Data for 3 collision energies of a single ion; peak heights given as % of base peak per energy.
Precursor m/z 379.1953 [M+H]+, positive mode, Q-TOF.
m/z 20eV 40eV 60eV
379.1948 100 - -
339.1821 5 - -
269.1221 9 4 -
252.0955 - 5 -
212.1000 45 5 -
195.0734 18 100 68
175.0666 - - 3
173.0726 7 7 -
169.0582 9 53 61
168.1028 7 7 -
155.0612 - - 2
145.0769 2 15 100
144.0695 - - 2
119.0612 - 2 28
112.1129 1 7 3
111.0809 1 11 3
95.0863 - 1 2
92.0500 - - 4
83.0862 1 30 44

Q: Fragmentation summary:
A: 212.1000 C10H12F2N3+, 195.0734 C10H9F2N2+, 169.0582 C8H7F2N2+, 111.0809 C7H11O+, 83.0862 C6H11+
Q: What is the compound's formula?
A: C19H24F2N4O2
Q: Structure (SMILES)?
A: CC(NC(=O)CNC(=O)C1CCCCC1)c1nc2ccccc2n1C(F)F
